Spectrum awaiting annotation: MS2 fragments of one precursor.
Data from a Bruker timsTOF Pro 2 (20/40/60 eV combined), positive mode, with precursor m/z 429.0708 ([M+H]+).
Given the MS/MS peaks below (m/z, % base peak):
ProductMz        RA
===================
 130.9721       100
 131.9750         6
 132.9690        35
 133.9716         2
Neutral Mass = 428.0631
Precursor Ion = C18H22ClN2O4S2+
Formula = C18H21ClN2O4S2
Groups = ester; tertiary amine; sulfonamide; benzene ring; piperazine; thiophene; aryl chloride
Smiles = CCOC(=O)c1ccc(S(=O)(=O)N2CCN(Cc3ccc(Cl)s3)CC2)cc1
